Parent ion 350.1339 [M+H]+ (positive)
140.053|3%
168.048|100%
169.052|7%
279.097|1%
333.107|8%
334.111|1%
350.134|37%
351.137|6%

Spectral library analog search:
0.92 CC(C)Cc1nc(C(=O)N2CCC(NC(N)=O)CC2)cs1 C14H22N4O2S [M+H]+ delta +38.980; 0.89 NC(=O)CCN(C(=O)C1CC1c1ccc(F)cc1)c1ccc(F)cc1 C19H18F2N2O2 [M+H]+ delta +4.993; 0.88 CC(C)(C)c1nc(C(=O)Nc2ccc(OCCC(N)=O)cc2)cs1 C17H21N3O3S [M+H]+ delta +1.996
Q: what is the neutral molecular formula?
C17H20FN3O2S
Identify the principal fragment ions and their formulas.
333.107 C17H18FN2O2S+
Assigned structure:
CCCc1nc(C)c(C(=O)N(CCC(N)=O)c2ccc(F)cc2)s1
MS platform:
Bruker timsTOF Pro 2
Collision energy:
20 eV
Collision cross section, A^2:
179.6
